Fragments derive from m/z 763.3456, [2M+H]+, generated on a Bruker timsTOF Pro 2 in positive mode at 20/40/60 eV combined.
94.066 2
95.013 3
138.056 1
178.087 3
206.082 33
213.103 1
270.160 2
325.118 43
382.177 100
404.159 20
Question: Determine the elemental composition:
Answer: C21H23N3O4
Question: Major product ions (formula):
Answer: 382.177 C21H24N3O4+, 325.118 C18H17N2O4+, 206.082 C11H12NO3+, 95.013 C5H3O2+
Question: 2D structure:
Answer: O=C(NC1CC1)c1cccc(NC(=O)C2CCCN(C(=O)c3ccco3)C2)c1
